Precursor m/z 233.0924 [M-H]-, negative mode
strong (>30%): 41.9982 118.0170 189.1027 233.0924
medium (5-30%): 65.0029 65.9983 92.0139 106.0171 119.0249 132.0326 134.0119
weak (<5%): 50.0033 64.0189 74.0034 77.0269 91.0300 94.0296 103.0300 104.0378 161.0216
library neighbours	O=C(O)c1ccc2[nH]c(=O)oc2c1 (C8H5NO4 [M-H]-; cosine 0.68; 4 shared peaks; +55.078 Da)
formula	C12H14N2O3
fragments	189.1027 C11H13N2O-, 134.0119 C6H2N2O2-, 132.0326 C7H4N2O-, 119.0249 C6H3N2O-, 118.0170 C6H2N2O-
groups	carboxylic acid; pyridine
smiles	CC(C)(C)Cc1noc2ncc(C(=O)O)cc12
name	3-(2,2-dimethylpropyl)-[1,2]oxazolo[5,4-b]pyridine-5-carboxylic acid
instrument	Orbitrap ID-X, MSn scans merged into one pseudo-MS2
collision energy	stepped or merged NCE 20/30/40/60
